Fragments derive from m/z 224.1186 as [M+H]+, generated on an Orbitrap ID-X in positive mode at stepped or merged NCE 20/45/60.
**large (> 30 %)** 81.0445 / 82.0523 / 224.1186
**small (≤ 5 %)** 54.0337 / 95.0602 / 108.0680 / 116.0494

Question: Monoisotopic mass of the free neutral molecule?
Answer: 223.1109
Question: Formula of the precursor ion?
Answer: C14H14N3+
Question: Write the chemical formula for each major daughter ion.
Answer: 116.0494 C8H6N+, 82.0523 C4H6N2+, 81.0445 C4H5N2+
Question: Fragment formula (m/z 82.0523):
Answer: C4H6N2+
Question: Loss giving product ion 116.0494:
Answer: C6H8N2
Question: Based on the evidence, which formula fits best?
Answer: C14H13N3
Question: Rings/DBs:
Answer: 10
Question: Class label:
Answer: Organoheterocyclic compounds > Imidazopyridines
Question: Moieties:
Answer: nitrile; benzene ring; imidazole
Question: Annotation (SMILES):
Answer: N#Cc1ccc(C2CCCc3cncn32)cc1
Question: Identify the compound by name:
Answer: Fadrozole
